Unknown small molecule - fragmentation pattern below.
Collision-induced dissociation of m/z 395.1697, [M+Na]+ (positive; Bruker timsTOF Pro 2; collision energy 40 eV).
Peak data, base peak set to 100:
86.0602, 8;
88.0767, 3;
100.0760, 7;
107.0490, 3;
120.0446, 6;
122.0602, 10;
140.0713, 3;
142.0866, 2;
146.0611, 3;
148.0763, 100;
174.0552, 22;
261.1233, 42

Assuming [M+Na]+, what neutral mass results? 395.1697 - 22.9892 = 372.1805 Da.
Candidates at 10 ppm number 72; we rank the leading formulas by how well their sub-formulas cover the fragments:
C12H24N10O2S +0.1 ppm, 100%
C19H24N4O4 +1.9 ppm, 100%
C13H25N8O3P +4.7 ppm, 100%
C17H21FN8O -4.7 ppm, 100%
Tied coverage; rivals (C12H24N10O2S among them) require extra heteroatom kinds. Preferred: C19H24N4O4, +1.9 ppm, RDBE 10.
Fragment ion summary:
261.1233 C14H17N2O3+, loss of C5H7N2NaO
174.0552 C10H8NO2+, loss of C9H16N3NaO2
148.0763 C9H10NO+, loss of C10H14N3NaO3
122.0602 C7H8NO+, loss of C12H16N3NaO3
120.0446 C7H6NO+, loss of C12H18N3NaO3
100.0760 C5H10NO+, loss of C14H14N3NaO3; methylene-morpholinium
86.0602 C4H8NO+, loss of C15H16N3NaO3
Fragment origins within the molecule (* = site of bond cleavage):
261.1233 *CN1CC(C(=O)N2CCOCC2)Oc2ccccc21
174.0552 *CN1CC(C(*)=O)Oc2ccccc21
148.0763 *CN1CC(*)Oc2ccccc21
86.0602 *N1CCOCC1
Result: 2-(morpholine-4-carbonyl)-4-[(5-propyl-1,2,4-oxadiazol-3-yl)methyl]-3,4-dihydro-2H-1,4-benzoxazine | C19H24N4O4 | CCCc1nc(CN2CC(C(=O)N3CCOCC3)Oc3ccccc32)no1
